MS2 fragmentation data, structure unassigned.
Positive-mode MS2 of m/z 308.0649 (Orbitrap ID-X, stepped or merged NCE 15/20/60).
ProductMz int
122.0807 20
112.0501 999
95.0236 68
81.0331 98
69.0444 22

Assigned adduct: [M+H]+. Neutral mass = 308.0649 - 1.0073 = 307.0576 Da.
Mass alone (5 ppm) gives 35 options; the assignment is C9H14N3O7P, error +2.2 ppm, RDBE 5.
MS2 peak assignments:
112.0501 C4H6N3O+, loss of C5H9O6P
95.0236 C4H3N2O+, loss of C5H12NO6P
81.0331 C5H5O+, loss of C4H10N3O6P
Portions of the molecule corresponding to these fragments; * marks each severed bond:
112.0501 *n1ccc(N)nc1=O
95.0236 *c1ccn(*)c(=O)n1
Molecule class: Pyrimidine nucleotides
Organisms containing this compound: Escherichia coli
Answer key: [(2R,3S,5R)-3-hydroxy-5-(2-hydroxy-4-iminopyrimidin-1-yl)oxolan-2-yl]methyl dihydrogen phosphate (C9H14N3O7P); SMILES Nc1ccn(C2CC(O)C(COP(=O)(O)O)O2)c(=O)n1
